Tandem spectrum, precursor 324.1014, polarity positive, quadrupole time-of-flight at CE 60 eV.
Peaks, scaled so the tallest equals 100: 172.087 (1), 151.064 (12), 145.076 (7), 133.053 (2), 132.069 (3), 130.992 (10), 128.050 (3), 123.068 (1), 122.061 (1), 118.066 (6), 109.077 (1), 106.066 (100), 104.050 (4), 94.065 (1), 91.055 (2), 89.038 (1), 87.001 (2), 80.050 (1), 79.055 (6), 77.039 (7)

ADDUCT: [M+H]+
FORMULA: C14H17N3O4S
NAME: 2-{3-[1-(propan-2-yl)-1H-imidazole-4-sulfonamido]phenyl}acetic acid
SMILES: CC(C)n1cnc(S(=O)(=O)Nc2cccc(CC(=O)O)c2)c1
